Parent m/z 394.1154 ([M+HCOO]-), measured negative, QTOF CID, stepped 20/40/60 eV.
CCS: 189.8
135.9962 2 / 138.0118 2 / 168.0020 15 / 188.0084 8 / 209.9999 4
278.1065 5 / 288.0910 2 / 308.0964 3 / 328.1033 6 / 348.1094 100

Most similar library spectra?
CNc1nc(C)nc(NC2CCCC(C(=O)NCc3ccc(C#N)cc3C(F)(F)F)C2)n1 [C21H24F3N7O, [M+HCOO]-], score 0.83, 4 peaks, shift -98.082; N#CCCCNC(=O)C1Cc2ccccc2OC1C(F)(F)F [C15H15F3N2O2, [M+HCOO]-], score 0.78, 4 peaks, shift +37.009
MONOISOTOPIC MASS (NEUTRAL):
349.1169
Formula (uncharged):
C15H19ClF3N3O
Resolved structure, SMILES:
N(C(=O)NC1CCN(C)CC1)C(c1ccc(Cl)cc1)C(F)(F)F
